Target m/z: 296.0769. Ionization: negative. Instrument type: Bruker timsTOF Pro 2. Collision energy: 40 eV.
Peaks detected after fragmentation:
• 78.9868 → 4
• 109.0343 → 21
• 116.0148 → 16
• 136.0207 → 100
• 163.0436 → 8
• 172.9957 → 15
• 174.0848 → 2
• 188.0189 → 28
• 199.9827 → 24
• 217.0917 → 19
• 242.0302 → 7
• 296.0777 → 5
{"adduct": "[M-H]-", "neutral_mass": "297.0835", "candidate_formulas": "C14H16FNO3S (+2.3 ppm), C9H17ClFN5OS (+5.2 ppm), C8H17FN5O2PS (+5.8 ppm); 38 CHNOPSFCl formulas within 10 ppm", "formula": "C14H16FNO3S", "fragments": "217.0917 C13H12FNO-, 199.9827 C7H3FNO3S-, 188.0189 C7H7FNO2S-, 172.9957 C6H4FNO2S-, 136.0207 C7H3FNO-", "groups": "amide, sulfone, benzene ring, aryl fluoride", "smiles": "CS(=O)(=O)c1ccc(NC(=O)C2CC=CCC2)cc1F", "name": "N-(3-fluoro-4-methanesulfonylphenyl)cyclohex-3-ene-1-carboxamide"}
